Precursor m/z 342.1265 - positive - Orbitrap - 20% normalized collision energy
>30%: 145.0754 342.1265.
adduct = [M+H]+
formula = C18H19N3O2S
fragments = 145.0754 C9H9N2+
smiles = Cc1ccc(C)c(S(=O)(=O)N2CC(c3nc4ccccc4[nH]3)C2)c1
